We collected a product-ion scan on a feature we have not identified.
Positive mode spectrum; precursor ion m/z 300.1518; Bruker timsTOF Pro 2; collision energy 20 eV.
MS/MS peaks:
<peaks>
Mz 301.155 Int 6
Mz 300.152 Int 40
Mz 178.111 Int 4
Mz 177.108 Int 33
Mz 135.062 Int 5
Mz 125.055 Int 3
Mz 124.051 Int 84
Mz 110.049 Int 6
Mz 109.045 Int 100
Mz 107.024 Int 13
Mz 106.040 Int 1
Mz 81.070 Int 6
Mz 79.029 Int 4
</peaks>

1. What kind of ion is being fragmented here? [M+H]+
2. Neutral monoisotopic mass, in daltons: 299.1434
3. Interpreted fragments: 177.108 C12H14F+; 124.051 C5H6N3O+; 109.045 C7H6F+
4. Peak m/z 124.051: C5H6N3O+
5. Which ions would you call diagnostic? 109.045 = fluorobenzyl
6. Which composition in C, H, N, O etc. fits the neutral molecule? C17H18FN3O
7. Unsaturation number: 10
8. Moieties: amide; benzene ring; aryl fluoride
9. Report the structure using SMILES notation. O=C(NCC1(c2ccc(F)cc2)CCCC1)c1cnccn1
